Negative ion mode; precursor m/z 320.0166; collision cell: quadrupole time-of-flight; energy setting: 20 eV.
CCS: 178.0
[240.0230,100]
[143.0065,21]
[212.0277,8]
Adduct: [M-H]-
Formula: C12H13ClFNO4S
Precursor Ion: C12H12ClFNO4S-
Fragments: 240.0230 C11H8ClFNO2-, 212.0277 C10H8ClFNO-, 143.0065 C7H5ClF-
Smiles: O=C(Cc1ccc(Cl)c(F)c1)NC1CS(=O)(=O)CC1O
